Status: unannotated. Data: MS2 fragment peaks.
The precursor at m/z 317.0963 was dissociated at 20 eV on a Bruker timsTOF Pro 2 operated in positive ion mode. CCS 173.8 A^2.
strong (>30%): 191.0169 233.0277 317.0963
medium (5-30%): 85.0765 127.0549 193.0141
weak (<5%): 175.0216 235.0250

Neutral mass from [M+H]+: 317.0963 - 1.0073 = 316.0890 Da.
64 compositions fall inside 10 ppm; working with C16H16N2O3S (+2.7 ppm; RDBE 10).
Explaining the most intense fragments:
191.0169 C10H7O2S+, loss of C6H10N2O
175.0216 C10H7OS+, loss of C6H10N2O2
127.0549 C10H7+, loss of C6H10N2O3S
85.0765 C4H9N2+, loss of C12H8O3S
Annotated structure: 5-[(naphthalene-2-sulfonyl)methyl]-3-(propan-2-yl)-1,2,4-oxadiazole (C16H16N2O3S), CC(C)c1noc(CS(=O)(=O)c2ccc3ccccc3c2)n1
